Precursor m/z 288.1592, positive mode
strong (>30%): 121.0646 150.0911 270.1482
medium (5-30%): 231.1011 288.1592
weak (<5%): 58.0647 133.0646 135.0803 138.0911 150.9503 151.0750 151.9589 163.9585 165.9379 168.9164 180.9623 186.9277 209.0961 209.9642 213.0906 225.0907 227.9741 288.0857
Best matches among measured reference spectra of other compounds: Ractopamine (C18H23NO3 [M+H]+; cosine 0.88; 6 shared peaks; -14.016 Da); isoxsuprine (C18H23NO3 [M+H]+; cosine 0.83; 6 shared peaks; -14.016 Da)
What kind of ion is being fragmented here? [M+H]+
Formulas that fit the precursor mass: C17H21NO3 (-0.8 ppm), C8H23FN5O3P (-1.2 ppm), C9H23ClFN5O2 (-1.8 ppm), C10H18FN7O2 (+4.6 ppm), C14H22FNO4 (-4.7 ppm); 12 CHNOPSFCl formulas within 5 ppm
Which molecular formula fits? C17H21NO3
Which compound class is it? Benzenoids > Benzene and substituted derivatives > Phenethylamines
Identify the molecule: ritodrine
Inferred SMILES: c1cc(CCNC(C)C(O)c2ccc(O)cc2)ccc1O
Instrument: Orbitrap ID-X
Collision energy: NCE 20%
